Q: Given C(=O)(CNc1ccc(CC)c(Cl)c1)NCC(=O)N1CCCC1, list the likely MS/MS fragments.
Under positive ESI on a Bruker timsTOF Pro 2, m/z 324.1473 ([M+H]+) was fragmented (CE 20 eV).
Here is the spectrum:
72.0810 (172), 129.1027 (999), 168.0579 (139), 169.0977 (23), 225.0798 (26), 253.0736 (25), 324.1482 (59)
